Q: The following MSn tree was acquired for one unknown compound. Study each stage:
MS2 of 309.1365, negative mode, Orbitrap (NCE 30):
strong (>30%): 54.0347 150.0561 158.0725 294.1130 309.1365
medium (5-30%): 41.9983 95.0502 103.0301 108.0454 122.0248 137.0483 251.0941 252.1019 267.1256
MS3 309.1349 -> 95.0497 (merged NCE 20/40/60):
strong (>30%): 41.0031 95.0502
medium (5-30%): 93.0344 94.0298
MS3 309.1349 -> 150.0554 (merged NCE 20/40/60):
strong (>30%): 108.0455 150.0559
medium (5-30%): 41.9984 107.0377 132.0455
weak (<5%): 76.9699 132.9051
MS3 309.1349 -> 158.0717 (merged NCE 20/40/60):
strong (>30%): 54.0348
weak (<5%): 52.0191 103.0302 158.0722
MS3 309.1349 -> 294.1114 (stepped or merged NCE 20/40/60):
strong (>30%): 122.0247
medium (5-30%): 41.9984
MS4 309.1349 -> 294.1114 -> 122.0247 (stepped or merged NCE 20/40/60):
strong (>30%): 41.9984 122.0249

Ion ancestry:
C17H17N4O2- -(C11H10N4O)-> C6H7O-
C17H17N4O2- -(C9H9N3)-> C8H8NO2-
C17H17N4O2- -(C8H9NO2)-> C9H8N3-
C17H17N4O2- -(CH3)-> C16H14N4O2- -(C10H10N3)-> C6H4NO2-
Precursor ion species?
[M-H]-
Formula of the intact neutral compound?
C17H18N4O2
Assigned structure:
Cc1cc(C(=O)NCc2cc(-c3ccncc3)nn2C)c(C)o1
